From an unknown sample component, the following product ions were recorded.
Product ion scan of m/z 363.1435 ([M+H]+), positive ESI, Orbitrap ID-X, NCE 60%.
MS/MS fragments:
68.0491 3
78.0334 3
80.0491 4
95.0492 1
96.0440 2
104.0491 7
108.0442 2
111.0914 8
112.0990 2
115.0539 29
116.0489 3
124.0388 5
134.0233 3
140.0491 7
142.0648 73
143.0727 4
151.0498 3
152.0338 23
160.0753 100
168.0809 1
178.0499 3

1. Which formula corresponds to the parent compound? C20H18N4O3
2. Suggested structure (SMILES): Cc1cc2ccccc2nc1C(=O)N1CC2CC1C2c1ocnc1C(N)=O
